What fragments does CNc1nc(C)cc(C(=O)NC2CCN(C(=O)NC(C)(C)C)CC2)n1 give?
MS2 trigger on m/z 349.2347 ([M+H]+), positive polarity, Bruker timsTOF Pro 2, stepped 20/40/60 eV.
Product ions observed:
dominant (>30%): 84.082 122.072 167.093 193.073 250.167 276.146 293.172 | intermediate (5-30%): 95.061 149.083 150.067 233.141 349.235
